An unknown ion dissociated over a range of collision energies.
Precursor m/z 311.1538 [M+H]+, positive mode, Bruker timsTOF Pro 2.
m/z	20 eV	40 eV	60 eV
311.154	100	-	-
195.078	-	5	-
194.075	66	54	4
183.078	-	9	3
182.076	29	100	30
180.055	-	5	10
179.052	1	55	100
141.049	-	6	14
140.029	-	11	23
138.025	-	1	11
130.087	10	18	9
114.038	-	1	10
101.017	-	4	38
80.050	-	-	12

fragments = 194.075 C9H12N3S+; 182.076 C8H12N3S+; 140.029 C5H6N3S+; 130.087 C6H12NO2+; 80.050 C5H6N+
formula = C14H22N4O2S
smiles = Cc1nn2c(CN3CCOCC3CO)c(C(C)C)nc2s1
